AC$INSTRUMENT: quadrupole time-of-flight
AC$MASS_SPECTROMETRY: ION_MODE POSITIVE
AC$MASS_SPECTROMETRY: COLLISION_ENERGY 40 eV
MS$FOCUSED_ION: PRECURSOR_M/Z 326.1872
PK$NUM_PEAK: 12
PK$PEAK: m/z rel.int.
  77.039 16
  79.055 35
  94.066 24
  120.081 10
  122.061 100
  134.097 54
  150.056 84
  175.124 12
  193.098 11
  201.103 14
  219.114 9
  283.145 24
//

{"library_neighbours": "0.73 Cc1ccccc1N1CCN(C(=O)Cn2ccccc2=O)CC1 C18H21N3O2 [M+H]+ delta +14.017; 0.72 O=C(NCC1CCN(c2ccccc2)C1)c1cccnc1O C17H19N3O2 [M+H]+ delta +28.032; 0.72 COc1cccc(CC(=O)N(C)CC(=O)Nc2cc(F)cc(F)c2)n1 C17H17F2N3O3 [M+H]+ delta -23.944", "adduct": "[M+H]+", "neutral_mass": "325.1790", "formula": "C19H23N3O2", "precursor_ion": "C19H24N3O2+", "fragments": "150.056 C8H8NO2+; 134.097 C9H12N+; 122.061 C7H8NO+; 94.066 C6H8N+; 79.055 C6H7+", "diagnostic_ions": "77.039 = phenyl", "smiles": "CCc1cc(C(=O)N2CCN(c3cccc(C)c3)CC2)cc(=O)[nH]1"}
